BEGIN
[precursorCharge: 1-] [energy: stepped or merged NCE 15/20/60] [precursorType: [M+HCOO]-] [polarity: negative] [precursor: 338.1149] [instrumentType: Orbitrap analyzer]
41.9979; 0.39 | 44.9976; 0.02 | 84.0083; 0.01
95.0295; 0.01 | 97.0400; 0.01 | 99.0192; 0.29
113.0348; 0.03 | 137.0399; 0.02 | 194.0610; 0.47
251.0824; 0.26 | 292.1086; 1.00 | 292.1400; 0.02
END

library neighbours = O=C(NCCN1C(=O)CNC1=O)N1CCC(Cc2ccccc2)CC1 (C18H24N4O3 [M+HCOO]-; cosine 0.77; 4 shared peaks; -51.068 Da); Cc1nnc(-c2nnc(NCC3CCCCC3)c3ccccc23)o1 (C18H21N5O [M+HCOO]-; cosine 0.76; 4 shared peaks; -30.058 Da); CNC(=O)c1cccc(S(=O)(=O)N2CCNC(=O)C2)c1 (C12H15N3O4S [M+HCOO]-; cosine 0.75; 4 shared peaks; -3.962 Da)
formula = C14H16FN3O3
fragments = 41.9979 CNO-
smiles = Cc1nocc1NC(=O)NCC(C)(O)c1ccc(F)cc1
